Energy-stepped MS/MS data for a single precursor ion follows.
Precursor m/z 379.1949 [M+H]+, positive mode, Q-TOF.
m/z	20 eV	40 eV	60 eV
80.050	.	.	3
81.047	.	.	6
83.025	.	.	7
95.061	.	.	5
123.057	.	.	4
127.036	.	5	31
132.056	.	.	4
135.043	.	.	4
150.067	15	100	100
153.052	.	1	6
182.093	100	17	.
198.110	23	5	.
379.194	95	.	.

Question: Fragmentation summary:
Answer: 198.110 C11H14F2N+; 182.093 C8H12N3O2+; 127.036 C7H5F2+
Question: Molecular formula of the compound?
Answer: C19H24F2N4O2
Question: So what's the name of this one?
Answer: 3-(2,5-difluorophenyl)-N-[3-(2-methoxyethyl)-1-methyl-1H-pyrazol-5-yl]piperidine-1-carboxamide
Question: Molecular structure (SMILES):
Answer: c1(F)ccc(F)cc1C1CCCN(C(=O)Nc2cc(CCOC)nn2C)C1
